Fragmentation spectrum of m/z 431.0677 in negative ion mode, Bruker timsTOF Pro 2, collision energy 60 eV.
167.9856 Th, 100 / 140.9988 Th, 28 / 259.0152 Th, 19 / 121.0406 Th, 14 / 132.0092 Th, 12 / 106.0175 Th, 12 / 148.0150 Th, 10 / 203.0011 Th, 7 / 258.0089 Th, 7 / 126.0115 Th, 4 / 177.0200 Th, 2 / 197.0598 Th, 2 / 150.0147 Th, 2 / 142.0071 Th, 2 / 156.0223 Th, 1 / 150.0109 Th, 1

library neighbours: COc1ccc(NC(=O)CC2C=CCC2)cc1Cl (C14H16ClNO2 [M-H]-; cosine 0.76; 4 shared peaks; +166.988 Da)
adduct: [M-H]-
neutral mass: 432.0756
candidate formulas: C20H18Cl2N4O3 (-1.4 ppm), C15H21Cl2F3N4OS (-3.6 ppm), C15H15ClF6N4O2 (-8.8 ppm); 332 CHNOPSFCl formulas within 10 ppm
formula: C20H18Cl2N4O3
fragments: 167.9856 C7H3ClNO2-; 132.0092 C7H2NO2-; 121.0406 C6H5N2O-
smiles: C(C(=O)Nc1cc(Cl)ccc1OC)N(C)C(=O)c1cnn(-c2cccc(Cl)c2)c1
